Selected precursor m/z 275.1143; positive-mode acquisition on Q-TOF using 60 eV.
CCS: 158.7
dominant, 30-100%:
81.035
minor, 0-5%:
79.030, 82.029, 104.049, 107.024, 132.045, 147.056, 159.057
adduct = [M+H]+
formula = C13H14N4O3
smiles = c1cocc1CN(C)c1c(C#N)c(=O)n(C)c(=O)n1C
